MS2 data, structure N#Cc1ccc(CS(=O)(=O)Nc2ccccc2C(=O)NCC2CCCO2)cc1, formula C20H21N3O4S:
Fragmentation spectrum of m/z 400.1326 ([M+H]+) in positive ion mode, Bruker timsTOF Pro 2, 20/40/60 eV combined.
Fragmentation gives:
dominant (over 30%): m/z 116.050 [C8H6N+], 235.087, 400.133 [C20H22N3O4S+]
intermediate (5 to 30%): m/z 120.045 [C7H6NO+], 119.037 [C7H5NO+], 209.108, 102.092 [C5H12NO+], 165.996 [C7H4NO2S+], 136.064 [C7H8N2O+], 132.045 [C8H6NO+], 89.039 [C7H5+], 220.122 [C12H16N2O2+], 336.171, 106.065 [C7H8N+], 85.065 [C5H9O+]
minor (up to 5%): m/z 128.071 [C6H10NO2+]
Collision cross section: 194.2
